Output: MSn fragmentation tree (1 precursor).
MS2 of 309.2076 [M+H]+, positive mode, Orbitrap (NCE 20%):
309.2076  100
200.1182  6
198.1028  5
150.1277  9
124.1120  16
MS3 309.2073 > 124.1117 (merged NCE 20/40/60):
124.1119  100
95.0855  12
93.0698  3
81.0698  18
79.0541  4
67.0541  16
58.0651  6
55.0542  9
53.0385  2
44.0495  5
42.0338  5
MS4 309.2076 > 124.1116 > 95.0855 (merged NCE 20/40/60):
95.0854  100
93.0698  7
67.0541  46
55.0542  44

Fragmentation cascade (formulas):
C19H25N4+ -(C11H11N3)-> C8H14N+ -(CH3N)-> C7H11+
FORMULA	C19H24N4
SMILES	N#Cc1cc2c(nc1N1CC(N3CC4CCCC4C3)C1)CCC2
